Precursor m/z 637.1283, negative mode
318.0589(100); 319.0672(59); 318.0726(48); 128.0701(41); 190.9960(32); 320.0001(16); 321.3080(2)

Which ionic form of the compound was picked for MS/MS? [2M-H]-
Exact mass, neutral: 319.0690
Predicted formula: C13H15F2NO4S
Any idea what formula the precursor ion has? C26H29F4N2O8S2-
Can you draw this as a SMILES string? O=C(O)CN(C1CCC1)S(=O)(=O)Cc1ccc(F)cc1F
Instrument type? Bruker timsTOF Pro 2
CE: stepped 20/40/60 eV
CCS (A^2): 237.2
